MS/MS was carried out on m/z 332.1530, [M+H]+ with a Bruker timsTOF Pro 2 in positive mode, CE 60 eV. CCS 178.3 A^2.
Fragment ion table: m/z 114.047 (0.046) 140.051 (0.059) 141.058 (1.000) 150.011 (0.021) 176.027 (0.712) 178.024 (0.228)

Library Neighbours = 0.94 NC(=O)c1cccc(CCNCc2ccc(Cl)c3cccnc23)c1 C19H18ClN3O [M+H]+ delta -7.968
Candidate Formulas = C18H22ClN3O (+1.8 ppm), C17H22N3O2P (+2.3 ppm), C8H20ClF2N9O (+3.0 ppm), C16H26FNOS2 (+5.3 ppm), C11H27ClN3O4P (+8.9 ppm); 44 CHNOPSFCl formulas within 10 ppm
Formula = C18H22ClN3O
Fragments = 176.027 C10H7ClN+, 141.058 C10H7N+, 140.051 C10H6N+
Rdbe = 9
Smiles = CC(=O)N1CCCC(CNCc2ccc(Cl)c3cccnc23)C1
